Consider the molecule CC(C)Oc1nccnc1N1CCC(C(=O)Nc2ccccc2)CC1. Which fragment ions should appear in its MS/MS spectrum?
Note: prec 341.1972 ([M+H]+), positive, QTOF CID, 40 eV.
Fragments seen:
**ABUNDANT (30-100%)** 124.0511 [C5H6N3O+] 178.0982 [C9H12N3O+] 206.0930 [C10H12N3O2+]
**LESS ABUNDANT (5-30%)** 112.0511 150.0667 [C7H8N3O+] 176.0822 [C9H10N3O+] 188.0823 [C10H10N3O+]
**LOW ABUNDANCE (0-5%)** 95.0497 [C6H7O+] 97.0399 [C4H5N2O+] 120.0445 [C7H6NO+] 149.0721 [C8H9N2O+] 160.0873 [C9H10N3+] 161.0719 [C9H9N2O+] 162.0673 [C8H8N3O+] 166.0973 [C8H12N3O+] 220.1444 [C12H18N3O+] 248.1392 [C13H18N3O2+]
CCS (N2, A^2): 181.8
